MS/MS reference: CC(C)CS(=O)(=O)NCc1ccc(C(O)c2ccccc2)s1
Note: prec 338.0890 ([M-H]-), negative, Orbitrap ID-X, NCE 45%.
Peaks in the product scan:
- 63.962 (26) <O2S->,
- 64.970 (3) <HO2S->,
- 82.995 (19) <C4H3S->,
- 121.032 (19) <C4H9O2S->,
- 136.043 (3) <C4H10NO2S->,
- 150.014 (70),
- 161.042 (4) <C10H9S->,
- 171.026 (12) <C11H7S->,
- 189.037 (100) <C11H9OS->,
- 233.027 (3),
- 338.088 (2) <C16H20NO3S2->
